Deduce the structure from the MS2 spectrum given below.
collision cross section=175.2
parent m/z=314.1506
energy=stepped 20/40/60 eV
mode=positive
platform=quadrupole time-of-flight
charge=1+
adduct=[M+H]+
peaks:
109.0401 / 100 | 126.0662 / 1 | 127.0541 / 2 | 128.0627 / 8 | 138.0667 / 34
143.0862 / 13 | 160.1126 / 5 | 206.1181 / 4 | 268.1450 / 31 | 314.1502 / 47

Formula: C17H19N3O3
Smiles: Cc1cc(C(=O)N2CCC(C(=O)O)(c3ccccc3)CC2)n[nH]1
Name: 1-(5-methyl-1H-pyrazole-3-carbonyl)-4-phenylpiperidine-4-carboxylic acid
